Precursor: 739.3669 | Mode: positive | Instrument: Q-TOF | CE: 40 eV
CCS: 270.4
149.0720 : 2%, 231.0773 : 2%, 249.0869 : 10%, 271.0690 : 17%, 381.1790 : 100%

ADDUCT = [2M+Na]+
FORMULA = C20H26N2O4
SMILES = O=C1CN(C(=O)CCC(=O)OC2CCCCCCC2)c2ccccc2N1
